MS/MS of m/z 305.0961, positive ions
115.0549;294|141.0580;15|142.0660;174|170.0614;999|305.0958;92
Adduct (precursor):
[M+H]+
Possible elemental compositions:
C23H12O (0.0 ppm), C10H19F2O6P (+0.3 ppm), C7H18ClFN6O2S (+1.2 ppm), C15H16N2O3S (+2.2 ppm), C13H18FO5P (+4.1 ppm); 59 CHNOPSFCl formulas within 10 ppm
Determine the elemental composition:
C15H16N2O3S
Tentative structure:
c1(-c2ccccc2)c[nH]cc1C(=O)N1CC(S(C)(=O)=O)C1
Compound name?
3-(3-methanesulfonylazetidine-1-carbonyl)-4-phenyl-1H-pyrrole
Instrument:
Bruker timsTOF Pro 2
CE:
stepped 20/40/60 eV
Collision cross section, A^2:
170.2
